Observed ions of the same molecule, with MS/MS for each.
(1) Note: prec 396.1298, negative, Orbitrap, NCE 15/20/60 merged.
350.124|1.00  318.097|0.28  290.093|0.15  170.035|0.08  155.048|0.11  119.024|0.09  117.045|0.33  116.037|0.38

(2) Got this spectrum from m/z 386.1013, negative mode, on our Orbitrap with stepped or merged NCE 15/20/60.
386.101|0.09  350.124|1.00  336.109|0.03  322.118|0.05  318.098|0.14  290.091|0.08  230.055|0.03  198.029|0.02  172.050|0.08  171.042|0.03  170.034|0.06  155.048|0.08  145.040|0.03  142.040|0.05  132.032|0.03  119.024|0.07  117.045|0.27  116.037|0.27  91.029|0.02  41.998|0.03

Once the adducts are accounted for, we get 351.1316 from 396.1298 as [M+HCOO]-; 351.1319 from 386.1013 as [M+Cl]-.
{"formula": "C18H17N5O3", "fragments": "from the [M+Cl]- precursor, 350.124 C18H16N5O3-, 336.109 C17H14N5O3-, 318.098 C17H12N5O2-, 41.998 CNO-", "smiles": "COC(=O)C(Cc1ccccc1)NC(=O)c1cccc(-n2cnnn2)c1"}
